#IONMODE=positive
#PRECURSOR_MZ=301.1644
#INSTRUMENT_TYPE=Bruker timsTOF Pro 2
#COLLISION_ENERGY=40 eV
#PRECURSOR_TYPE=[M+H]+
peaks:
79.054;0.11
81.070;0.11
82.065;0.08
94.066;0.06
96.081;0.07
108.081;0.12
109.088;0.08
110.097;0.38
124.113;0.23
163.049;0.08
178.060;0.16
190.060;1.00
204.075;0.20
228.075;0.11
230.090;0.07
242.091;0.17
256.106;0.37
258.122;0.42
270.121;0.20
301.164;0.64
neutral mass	300.1562
formula	C14H19F3N4
neutral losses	CH5N (methylamine) to 270.121
groups	tertiary amine; piperidine; pyrrolidine; pyrimidine; trifluoromethyl
smiles	Cc1cc(C(F)(F)F)nc(N2CC3CCN(C)CC3C2)n1
name	rac-2-[(3aR,7aR)-5-methyl-octahydro-1H-pyrrolo[3,4-c]pyridin-2-yl]-4-methyl-6-(trifluoromethyl)pyrimidine
